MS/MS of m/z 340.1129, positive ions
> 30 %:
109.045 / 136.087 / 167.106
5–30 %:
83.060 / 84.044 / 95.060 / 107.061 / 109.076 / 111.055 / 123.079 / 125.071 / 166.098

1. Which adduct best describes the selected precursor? [M+H]+
2. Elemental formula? C15H18FN3O3S
3. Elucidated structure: Cc1c(F)cccc1S(=O)(=O)N1CCOC(c2cnn(C)c2)C1
4. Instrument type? Bruker timsTOF Pro 2
5. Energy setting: 40 eV
6. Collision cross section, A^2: 174.6
